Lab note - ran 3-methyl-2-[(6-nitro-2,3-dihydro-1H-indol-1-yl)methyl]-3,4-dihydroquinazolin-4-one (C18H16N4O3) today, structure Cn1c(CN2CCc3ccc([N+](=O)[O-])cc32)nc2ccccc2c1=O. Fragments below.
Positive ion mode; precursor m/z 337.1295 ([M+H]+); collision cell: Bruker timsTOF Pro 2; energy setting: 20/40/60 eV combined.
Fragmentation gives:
strong (>30%): 131.073 177.067 337.130
medium (5-30%): 130.066
weak (<5%): 119.073 146.061 161.071 174.079
Collision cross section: 179.5
